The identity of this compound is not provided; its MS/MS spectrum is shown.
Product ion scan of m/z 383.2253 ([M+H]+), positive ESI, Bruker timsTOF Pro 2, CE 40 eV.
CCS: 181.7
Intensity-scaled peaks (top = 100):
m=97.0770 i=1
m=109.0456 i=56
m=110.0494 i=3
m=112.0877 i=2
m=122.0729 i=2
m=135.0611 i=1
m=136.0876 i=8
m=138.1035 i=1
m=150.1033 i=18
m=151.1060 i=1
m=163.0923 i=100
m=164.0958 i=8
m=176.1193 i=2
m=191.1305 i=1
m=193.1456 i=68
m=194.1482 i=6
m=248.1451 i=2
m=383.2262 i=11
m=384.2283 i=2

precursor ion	C22H28FN4O+
fragments	163.0923 C11H12F+; 109.0456 C7H6F+
formula	C22H27FN4O
groups	amide; aniline nitrogen; benzene ring; aryl fluoride
smiles	Cc1ccc(N2CCCN(C(=O)C3(c4cccc(F)c4)CCCC3)CC2)nn1
